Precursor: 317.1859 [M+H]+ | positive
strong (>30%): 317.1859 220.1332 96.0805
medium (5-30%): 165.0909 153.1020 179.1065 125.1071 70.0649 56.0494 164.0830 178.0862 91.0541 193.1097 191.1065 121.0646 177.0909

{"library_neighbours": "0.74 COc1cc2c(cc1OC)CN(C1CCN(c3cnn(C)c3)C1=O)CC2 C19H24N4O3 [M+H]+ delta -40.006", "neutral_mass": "316.1787", "formula": "C18H24N2O3", "precursor_ion": "C18H25N2O3+", "fragments": "220.1332 C13H18NO2+; 165.0909 C10H13O2+; 96.0805 C6H10N+", "smiles": "C1(=O)C(N2CCc3cc(OC)c(OC)cc3C2)CCN1C1CC1", "instrument": "Orbitrap ID-X, MSn scans merged into one pseudo-MS2", "collision_energy": "stepped or merged NCE 20/30/40/60"}
